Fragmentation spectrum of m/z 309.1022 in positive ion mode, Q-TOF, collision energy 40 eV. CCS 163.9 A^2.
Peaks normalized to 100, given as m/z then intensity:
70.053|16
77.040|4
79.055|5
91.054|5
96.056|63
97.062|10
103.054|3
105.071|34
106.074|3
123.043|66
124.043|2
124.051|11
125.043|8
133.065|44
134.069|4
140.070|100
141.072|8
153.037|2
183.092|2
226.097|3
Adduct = [M+H]+
Formula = C13H16N4O3S
Groups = amide; aniline nitrogen; sulfonamide; benzene ring; pyrazole
Smiles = Cc1ccc(C)c(S(=O)(=O)Nc2c(C(N)=O)n[nH]c2C)c1
